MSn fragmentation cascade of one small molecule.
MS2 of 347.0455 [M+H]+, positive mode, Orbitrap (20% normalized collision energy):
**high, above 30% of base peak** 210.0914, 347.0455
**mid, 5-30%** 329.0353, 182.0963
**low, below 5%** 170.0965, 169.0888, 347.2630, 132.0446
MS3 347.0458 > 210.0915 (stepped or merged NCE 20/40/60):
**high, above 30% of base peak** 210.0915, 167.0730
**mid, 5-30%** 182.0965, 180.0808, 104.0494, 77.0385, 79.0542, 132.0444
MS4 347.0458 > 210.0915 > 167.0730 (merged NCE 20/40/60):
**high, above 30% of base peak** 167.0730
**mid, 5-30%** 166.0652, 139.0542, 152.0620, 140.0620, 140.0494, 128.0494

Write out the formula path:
C16H13Cl2N4O+ -(C2HCl2N3)-> C14H12NO+ -(C2H3O)-> C12H9N+
- What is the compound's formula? C16H12Cl2N4O
- Write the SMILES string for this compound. O=C(Cn1nc(Cl)nc1Cl)N(c1ccccc1)c1ccccc1
